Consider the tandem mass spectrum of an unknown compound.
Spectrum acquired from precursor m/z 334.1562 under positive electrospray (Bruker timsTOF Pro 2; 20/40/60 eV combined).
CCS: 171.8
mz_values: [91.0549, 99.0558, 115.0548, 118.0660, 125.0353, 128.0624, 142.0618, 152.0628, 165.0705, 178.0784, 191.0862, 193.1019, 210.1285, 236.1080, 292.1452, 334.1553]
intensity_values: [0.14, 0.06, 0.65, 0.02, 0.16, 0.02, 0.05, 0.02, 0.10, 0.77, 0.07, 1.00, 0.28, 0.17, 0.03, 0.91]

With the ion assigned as [M+H]+, the free molecule has mass 334.1562 - 1.0073 = 333.1489.
My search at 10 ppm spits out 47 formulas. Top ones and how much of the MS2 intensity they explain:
C11H21FN7O2P +3.3 ppm, 100%
C20H19N3O2 +3.6 ppm, 100%
C10H17F2N9O2 +4.8 ppm, 100%
Parsimony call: C20H19N3O2 (+3.6 ppm, RDBE 13) beats C10H17F2N9O2, which covers the fragments equally but needs more heteroatom kinds.
Reading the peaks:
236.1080 C16H14NO+, loss of C4H6N2O
210.1285 C15H16N+, loss of C5H4N2O2
193.1019 C15H13+, loss of C5H7N3O2
191.0862 C15H11+, loss of C5H9N3O2
178.0784 C14H10+, loss of C6H10N3O2
165.0705 C13H9+, loss of C7H11N3O2
125.0353 C5H5N2O2+, loss of C15H15N
115.0548 C9H7+, loss of C11H13N3O2
91.0549 C7H7+, loss of C13H13N3O2; benzyl/tropylium
Fragment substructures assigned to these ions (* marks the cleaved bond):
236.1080 *C(=O)N1Cc2ccccc2C(c2ccccc2)C1
210.1285 *N1Cc2ccccc2C(c2ccccc2)C1
193.1019 *Cc1ccccc1C(C*)c1ccccc1
191.0862 *Cc1ccccc1C(C*)c1ccccc1
The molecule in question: N-(5-methyl-1,2-oxazol-3-yl)-4-phenyl-1,2,3,4-tetrahydroisoquinoline-2-carboxamide (C20H19N3O2), SMILES Cc1cc(NC(=O)N2Cc3ccccc3C(c3ccccc3)C2)no1.
